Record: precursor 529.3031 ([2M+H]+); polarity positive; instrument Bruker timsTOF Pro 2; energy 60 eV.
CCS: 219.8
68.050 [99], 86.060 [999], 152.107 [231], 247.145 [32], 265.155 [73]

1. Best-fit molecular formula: C14H20N2O3
2. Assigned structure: C1C(O)CNC1C(=O)NCCOc1ccc(C)cc1
3. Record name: 4-hydroxy-N-[2-(4-methylphenoxy)ethyl]pyrrolidine-2-carboxamide
